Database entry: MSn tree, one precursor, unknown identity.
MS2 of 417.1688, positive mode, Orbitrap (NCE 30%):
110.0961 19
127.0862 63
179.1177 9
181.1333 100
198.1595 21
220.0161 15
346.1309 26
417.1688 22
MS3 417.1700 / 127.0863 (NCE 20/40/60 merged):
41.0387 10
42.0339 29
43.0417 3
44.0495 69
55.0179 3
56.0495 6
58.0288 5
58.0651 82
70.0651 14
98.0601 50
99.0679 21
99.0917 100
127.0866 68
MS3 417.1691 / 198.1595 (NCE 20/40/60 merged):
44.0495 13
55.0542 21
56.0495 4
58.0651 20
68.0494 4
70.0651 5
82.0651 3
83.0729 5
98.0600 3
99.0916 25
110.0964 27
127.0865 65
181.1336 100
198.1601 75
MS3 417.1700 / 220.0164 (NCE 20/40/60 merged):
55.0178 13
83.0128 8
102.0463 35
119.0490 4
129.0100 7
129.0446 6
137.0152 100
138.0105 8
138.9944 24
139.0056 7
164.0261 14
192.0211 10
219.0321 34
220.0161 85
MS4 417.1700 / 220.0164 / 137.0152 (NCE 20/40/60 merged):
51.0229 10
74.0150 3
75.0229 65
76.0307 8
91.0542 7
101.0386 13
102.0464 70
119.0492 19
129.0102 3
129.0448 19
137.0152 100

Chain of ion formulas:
C21H26ClN4O3+, minus C15H15ClN2O2 gives C6H11N2O+
C21H26ClN4O3+, minus C11H6ClNO2 gives C10H20N3O+
C21H26ClN4O3+, minus C10H19N3O gives C11H7ClNO2+
By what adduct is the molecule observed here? [M+H]+
Formula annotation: C21H25ClN4O3
Predicted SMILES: CN1CCC(N2CCC(NC(=O)Cc3coc(-c4ccc(Cl)cc4)n3)CC2)C1=O
